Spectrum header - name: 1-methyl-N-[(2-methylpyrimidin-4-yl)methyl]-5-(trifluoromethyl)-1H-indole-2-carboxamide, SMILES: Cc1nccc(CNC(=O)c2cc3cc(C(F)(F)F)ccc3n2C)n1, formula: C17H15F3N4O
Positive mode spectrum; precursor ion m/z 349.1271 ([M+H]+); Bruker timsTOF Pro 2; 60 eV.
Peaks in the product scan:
81.0451 | 10 "C4H5N2+"
82.0527 | 39
95.0608 | 15 "C5H7N2+"
97.0109 | 10
115.0544 | 8 "C9H7+"
122.0716 | 12 "C6H8N3+"
123.0795 | 78
154.0654 | 4
157.0264 | 100
167.0741 | 4
168.0806 | 5
198.0526 | 11 "C10H7F3N+"
226.0474 | 16 "C11H7F3NO+"
288.0784 | 5
315.0855 | 6 "C16H10F3N4+"
316.0927 | 12 "C16H11F3N4+"
